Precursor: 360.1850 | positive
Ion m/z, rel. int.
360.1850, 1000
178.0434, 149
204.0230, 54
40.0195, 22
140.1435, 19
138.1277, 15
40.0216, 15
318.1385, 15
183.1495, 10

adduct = [M+H]+
candidate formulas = C18H25N5OS (-0.7 ppm), C15H23F2N5O3 (+2.3 ppm), C13H25F4N5S (+2.9 ppm), C13H29NO10 (-4.0 ppm); 24 CHNOPSFCl formulas within 5 ppm
formula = C18H25N5OS
fragments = 204.0230 C9H6N3OS+; 178.0434 C8H8N3S+
groups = amide, tertiary amine, piperidine, thiazole, pyrimidine
smiles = Cc1nc(-c2ncccn2)sc1C(=O)NCC1CCCN(C(C)C)C1
instrument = Orbitrap ID-X
collision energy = NCE 20%
